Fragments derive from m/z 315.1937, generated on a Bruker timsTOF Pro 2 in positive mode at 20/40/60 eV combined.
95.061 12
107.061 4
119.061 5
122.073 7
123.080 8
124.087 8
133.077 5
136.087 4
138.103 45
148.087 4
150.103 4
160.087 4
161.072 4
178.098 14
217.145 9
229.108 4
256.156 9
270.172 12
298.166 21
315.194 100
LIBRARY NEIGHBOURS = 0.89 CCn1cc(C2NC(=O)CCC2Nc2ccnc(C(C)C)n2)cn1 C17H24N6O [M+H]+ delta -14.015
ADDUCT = [M+H]+
FORMULA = C16H22N6O
FRAGMENTS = 298.166 C16H20N5O+; 270.172 C15H20N5+; 178.098 C9H12N3O+; 138.103 C7H12N3+; 95.061 C5H7N2+
SMILES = CC(C)c1nccc(NC2CCC(=O)NC2c2cnn(C)c2)n1
